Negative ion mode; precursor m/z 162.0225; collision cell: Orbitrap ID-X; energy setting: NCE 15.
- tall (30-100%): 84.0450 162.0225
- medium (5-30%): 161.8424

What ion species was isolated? [M-H]-
Molecular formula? C5H9NO3S
Write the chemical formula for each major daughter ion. 84.0450 C4H6NO-
NP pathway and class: Amino acids and Peptides / Small peptides / Dipeptides
Which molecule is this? N-Acetyl-D-cysteine
Connectivity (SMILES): C(CS)(NC(C)=O)C(=O)O
